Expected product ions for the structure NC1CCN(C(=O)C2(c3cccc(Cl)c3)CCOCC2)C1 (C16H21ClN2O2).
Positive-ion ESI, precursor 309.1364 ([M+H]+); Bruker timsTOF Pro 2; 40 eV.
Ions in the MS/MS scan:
High (above 30% of base peak) at m/z 125.0158 [C7H6Cl+],130.0781 [C10H10+],139.0314 [C8H8Cl+],142.0779 [C11H10+],151.0315 [C9H8Cl+],165.0471 [C10H10Cl+],177.0471 [C11H10Cl+].
Mid (5-30%) at m/z 115.0548 [C9H7+],129.0703 [C10H9+],137.0161 [C8H6Cl+],141.0703 [C11H9+],195.0577 [C11H12ClO+].
CCS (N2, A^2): 165.5
